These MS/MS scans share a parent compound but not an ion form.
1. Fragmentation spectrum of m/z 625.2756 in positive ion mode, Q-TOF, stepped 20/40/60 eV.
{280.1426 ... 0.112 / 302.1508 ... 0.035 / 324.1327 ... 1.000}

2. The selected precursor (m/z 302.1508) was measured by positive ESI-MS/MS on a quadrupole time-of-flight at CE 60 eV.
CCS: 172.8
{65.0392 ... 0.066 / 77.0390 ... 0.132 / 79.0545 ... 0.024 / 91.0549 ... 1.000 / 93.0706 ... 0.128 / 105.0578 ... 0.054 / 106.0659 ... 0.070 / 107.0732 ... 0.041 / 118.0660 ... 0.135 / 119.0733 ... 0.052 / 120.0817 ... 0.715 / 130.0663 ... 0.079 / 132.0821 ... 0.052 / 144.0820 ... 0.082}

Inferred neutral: 301.1432 from 625.2756 as [2M+Na]+; 301.1435 from 302.1508 as [M+H]+
Which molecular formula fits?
C16H19N3O3
Key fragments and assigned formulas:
from the [M+H]+ precursor, 120.0817 C8H10N+, 118.0660 C8H8N+, 93.0706 C7H9+, 91.0549 C7H7+, 77.0390 C6H5+
Any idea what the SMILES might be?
CCCc1nn(C2CCN(c3ccc(C)cc3)C2=O)c(=O)o1
Which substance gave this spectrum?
3-[1-(4-methylphenyl)-2-oxopyrrolidin-3-yl]-5-propyl-2,3-dihydro-1,3,4-oxadiazol-2-one
